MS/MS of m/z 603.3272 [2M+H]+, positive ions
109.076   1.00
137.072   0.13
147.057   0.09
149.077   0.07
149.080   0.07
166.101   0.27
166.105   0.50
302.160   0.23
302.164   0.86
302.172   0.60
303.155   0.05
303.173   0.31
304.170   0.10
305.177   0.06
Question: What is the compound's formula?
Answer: C17H20FN3O
Question: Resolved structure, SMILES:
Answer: Cc1n[nH]c(C)c1CC(=O)N1CCc2cc(F)ccc2C1C
Question: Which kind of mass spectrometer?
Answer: Bruker timsTOF Pro 2
Question: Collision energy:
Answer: 60 eV
